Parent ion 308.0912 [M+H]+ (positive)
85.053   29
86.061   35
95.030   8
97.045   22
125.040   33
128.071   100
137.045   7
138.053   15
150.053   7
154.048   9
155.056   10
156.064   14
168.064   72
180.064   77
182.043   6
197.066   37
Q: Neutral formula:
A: C13H13F4NO3
Q: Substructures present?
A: amide; alcohol; benzene ring; pyrrolidine; trifluoromethyl; aryl fluoride
Q: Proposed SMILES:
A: O=C(COc1ccccc1F)N1CCC(O)(C(F)(F)F)C1
Q: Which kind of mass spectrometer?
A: Bruker timsTOF Pro 2
Q: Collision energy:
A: 40 eV
Q: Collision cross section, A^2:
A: 161.5
